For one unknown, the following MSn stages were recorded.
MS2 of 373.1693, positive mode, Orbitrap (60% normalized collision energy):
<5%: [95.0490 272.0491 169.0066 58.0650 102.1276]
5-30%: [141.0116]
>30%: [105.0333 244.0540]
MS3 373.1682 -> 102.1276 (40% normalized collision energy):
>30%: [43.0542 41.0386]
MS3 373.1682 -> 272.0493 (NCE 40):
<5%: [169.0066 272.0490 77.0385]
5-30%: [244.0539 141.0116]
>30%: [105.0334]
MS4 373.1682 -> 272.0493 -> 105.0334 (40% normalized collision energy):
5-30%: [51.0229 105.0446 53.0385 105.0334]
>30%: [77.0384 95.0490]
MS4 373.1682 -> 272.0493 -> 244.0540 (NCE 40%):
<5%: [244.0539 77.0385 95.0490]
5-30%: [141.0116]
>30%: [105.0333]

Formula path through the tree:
C19H25N4O2S+ -(C13H9N3O2S)-> C6H16N+
C19H25N4O2S+ -(C6H15N)-> C13H10N3O2S+ -(C6H5N3OS)-> C7H5O+
C19H25N4O2S+ -(C6H15N)-> C13H10N3O2S+ -(CO)-> C12H10N3OS+
1. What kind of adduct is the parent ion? [M+H]+
2. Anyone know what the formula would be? C19H24N4O2S
3. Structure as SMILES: CC(C)N(C(=O)CSc1ccc(NC(=O)c2ccccc2)nn1)C(C)C
